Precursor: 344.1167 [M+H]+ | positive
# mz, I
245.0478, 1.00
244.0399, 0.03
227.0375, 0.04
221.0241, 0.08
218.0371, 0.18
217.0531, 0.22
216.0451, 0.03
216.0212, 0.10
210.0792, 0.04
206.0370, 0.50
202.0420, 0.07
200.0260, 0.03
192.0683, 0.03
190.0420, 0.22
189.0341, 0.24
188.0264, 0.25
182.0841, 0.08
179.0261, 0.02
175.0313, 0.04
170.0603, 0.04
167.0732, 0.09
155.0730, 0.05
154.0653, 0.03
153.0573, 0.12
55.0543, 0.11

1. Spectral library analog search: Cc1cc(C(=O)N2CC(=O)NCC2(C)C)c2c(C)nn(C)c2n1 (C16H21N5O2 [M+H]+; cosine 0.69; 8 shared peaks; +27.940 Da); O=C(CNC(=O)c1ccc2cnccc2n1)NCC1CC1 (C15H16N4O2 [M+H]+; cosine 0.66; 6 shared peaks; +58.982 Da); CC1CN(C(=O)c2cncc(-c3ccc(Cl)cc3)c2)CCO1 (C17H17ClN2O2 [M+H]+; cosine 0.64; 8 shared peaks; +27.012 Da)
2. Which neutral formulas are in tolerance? C15H19ClFN3O3 (-1.4 ppm), C18H18ClN3O2 (+1.9 ppm), C9H19F5N3O3P (+2.9 ppm); 34 CHNOPSFCl formulas within 5 ppm
3. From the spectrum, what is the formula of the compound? C18H18ClN3O2
4. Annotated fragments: 245.0478 C13H10ClN2O+; 218.0371 C12H9ClNO+; 217.0531 C12H10ClN2+; 216.0212 C12H7ClNO+; 190.0420 C11H9ClN+; 188.0264 C11H7ClN+; 153.0573 C11H7N+; 55.0543 C4H7+
5. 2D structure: O=C(CNC(=O)c1cncc(-c2ccc(Cl)cc2)c1)NCC1CC1
6. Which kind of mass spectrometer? Orbitrap ID-X
7. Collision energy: 60% (normalized)
